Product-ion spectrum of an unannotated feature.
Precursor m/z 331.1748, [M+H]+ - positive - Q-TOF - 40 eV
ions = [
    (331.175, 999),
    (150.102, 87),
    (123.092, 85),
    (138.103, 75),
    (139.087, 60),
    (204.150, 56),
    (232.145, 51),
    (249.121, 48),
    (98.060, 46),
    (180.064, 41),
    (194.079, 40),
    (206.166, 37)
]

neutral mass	330.1667
precursor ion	C15H22F3N4O+
fragments	150.102 C8H12N3+, 138.103 C7H12N3+, 123.092 C7H11N2+
formula	C15H21F3N4O
rdbe	6
groups	amide, aniline nitrogen, piperidine, pyrimidine, trifluoromethyl
smiles	Cc1nc(C)c(C)c(N2CCCC(C(=O)NCC(F)(F)F)C2)n1
